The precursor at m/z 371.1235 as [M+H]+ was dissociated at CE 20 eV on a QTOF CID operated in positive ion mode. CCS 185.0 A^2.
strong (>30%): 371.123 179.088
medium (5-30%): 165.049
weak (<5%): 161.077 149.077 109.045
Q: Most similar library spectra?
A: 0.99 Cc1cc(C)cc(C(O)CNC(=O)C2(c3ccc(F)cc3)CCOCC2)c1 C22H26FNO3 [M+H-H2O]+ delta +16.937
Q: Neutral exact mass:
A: 370.1151
Q: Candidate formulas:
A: C12H23F5N2OS2 (-2.6 ppm), C20H19FN2O2S (+3.0 ppm), C11H22F4N2O5S (-6.3 ppm); 121 CHNOPSFCl formulas within 10 ppm
Q: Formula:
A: C20H19FN2O2S
Q: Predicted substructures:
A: amide; benzene ring; thiazole; aryl fluoride
Q: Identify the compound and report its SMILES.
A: CN(C(=O)C1(c2ccc(F)cc2)CCOCC1)c1nc2ccccc2s1
Q: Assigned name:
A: N-(1,3-benzothiazol-2-yl)-4-(4-fluorophenyl)-N-methyloxane-4-carboxamide
